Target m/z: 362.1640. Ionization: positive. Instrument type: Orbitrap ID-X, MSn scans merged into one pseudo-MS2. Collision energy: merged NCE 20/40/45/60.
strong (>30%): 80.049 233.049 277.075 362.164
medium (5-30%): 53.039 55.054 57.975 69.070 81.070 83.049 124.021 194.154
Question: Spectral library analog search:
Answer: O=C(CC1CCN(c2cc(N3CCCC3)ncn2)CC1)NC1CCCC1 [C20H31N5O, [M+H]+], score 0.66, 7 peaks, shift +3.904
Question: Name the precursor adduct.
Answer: [M+H]+
Question: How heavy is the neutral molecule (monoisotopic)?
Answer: 361.1572
Question: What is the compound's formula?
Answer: C17H23N5O2S
Question: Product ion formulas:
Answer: 277.075 C12H13N4O2S+, 233.049 C10H9N4OS+, 194.154 C12H20NO+, 83.049 C5H7O+, 81.070 C6H9+, 80.049 C5H6N+, 69.070 C5H9+, 53.039 C4H5+
Question: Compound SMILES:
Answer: O=C(CC1CCN(c2nnc(-c3ccon3)s2)CC1)NC1CCCC1
Question: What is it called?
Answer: N-cyclopentyl-2-{1-[5-(1,2-oxazol-3-yl)-1,3,4-thiadiazol-2-yl]piperidin-4-yl}acetamide
